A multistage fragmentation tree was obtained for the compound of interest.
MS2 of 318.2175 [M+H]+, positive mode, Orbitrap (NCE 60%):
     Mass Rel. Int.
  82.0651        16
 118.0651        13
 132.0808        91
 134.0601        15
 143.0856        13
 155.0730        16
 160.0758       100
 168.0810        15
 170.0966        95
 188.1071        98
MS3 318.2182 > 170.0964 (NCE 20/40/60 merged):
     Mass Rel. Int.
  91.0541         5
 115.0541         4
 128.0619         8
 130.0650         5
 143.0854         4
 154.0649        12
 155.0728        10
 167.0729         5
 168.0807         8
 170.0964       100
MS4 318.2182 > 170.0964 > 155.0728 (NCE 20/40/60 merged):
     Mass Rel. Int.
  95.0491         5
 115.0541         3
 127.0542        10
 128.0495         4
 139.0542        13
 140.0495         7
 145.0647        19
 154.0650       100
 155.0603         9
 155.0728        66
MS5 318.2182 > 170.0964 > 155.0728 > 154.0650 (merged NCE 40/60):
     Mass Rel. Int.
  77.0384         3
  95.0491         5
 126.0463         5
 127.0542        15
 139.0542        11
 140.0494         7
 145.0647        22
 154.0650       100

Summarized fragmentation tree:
C18H28N3O2+ -(C6H16N2O2)-> C12H12N+ -(CH3)-> C11H9N+ -(H)-> C11H8N+
{"formula": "C18H27N3O2", "smiles": "CN1CCOC(CNC(=O)c2ccccc2N2CCCCC2)C1"}
